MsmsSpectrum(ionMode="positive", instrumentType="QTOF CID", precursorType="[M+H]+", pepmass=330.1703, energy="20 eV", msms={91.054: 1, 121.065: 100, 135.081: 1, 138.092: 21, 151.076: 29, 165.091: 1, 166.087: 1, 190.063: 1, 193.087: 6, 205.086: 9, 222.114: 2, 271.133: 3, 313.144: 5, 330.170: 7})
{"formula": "C19H23NO4", "smiles": "COc1cccc(CNC(=O)CCc2ccc(OC)c(OC)c2)c1"}
